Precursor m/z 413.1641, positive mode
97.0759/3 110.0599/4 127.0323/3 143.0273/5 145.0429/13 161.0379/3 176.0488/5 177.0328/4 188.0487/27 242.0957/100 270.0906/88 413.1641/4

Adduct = [M+H]+
Neutral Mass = 412.1569
Formula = C21H24N4O3S
Fragments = 270.0906 C11H16N3O3S+; 242.0957 C10H16N3O2S+; 188.0487 C6H10N3O2S+; 176.0488 C5H10N3O2S+; 161.0379 C5H9N2O2S+; 145.0429 C5H9N2OS+; 143.0273 C5H7N2OS+; 110.0599 C6H8NO+
Groups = amide, sulfonamide, benzene ring, piperidine, imidazole
Name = 1-[(1-ETHYL-1H-IMIDAZOL-4-YL)SULFONYL]-N-(NAPHTHALEN-1-YL)PIPERIDINE-4-CARBOXAMIDE
Smiles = CCn1cnc(S(=O)(=O)N2CCC(C(=O)Nc3cccc4ccccc34)CC2)c1
Instrument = Orbitrap ID-X
Collision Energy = NCE 30%
